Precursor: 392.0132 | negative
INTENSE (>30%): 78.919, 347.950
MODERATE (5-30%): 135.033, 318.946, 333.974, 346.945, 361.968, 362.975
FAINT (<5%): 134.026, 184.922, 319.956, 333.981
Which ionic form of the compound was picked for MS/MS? [M-H]-
Mass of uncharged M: 393.0212
Elemental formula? C17H16BrNO5
Top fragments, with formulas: 361.968 C15H9BrNO5-; 347.950 C14H7BrNO5-; 78.919 Br-
Do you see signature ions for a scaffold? 78.919 = bromide
Candidate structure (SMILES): CCOc1c(Br)cc(C(=O)Nc2ccc3c(c2)OCO3)cc1OC
Instrument: Bruker timsTOF Pro 2
Which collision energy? 40 eV
CCS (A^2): 188.4
